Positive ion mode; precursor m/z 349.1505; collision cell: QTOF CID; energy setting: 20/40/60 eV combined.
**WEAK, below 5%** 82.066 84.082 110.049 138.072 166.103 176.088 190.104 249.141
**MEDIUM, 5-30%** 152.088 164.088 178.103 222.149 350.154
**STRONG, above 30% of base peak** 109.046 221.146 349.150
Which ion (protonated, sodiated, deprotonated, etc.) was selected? [M+H]+. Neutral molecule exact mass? 348.1420. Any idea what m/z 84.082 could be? C5H10N+. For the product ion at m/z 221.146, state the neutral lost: C4H4N2OS. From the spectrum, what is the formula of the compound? C17H21FN4OS. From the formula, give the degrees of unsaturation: 9. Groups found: amide, tertiary amine, benzene ring, thiazole, aryl fluoride. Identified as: 2-{4-[(2-fluorophenyl)methyl]-1,4-diazepan-1-yl}-N-(1,3-thiazol-2-yl)acetamide. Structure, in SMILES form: O=C(CN1CCCN(Cc2ccccc2F)CC1)Nc1nccs1.
